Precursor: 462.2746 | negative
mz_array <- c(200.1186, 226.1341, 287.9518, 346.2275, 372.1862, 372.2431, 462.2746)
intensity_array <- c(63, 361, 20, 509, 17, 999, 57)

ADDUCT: [M-H]-
CANDIDATE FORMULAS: C28H40ClF2N (+0.3 ppm), C16H37F4N9S (-2.2 ppm), C28H37N3O3 (-3.5 ppm), C19H39FN7O3P (-3.7 ppm), C21H37N9OS (-5.0 ppm); 36 CHNOPSFCl formulas within 5 ppm
FORMULA: C28H37N3O3
PRECURSOR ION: C28H36N3O3-
FRAGMENTS: 372.2431 C25H30N3-, 346.2275 C23H28N3-, 226.1341 C14H16N3-
CLASS: Organoheterocyclic compounds > Benzimidazoles
SMILES: CCOCCn1c(C2CCN(CCc3ccc(C(C)(C)C(=O)O)cc3)CC2)nc2ccccc21
NAME: Bilastine
INSTRUMENT: Orbitrap ID-X
COLLISION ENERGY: NCE 20
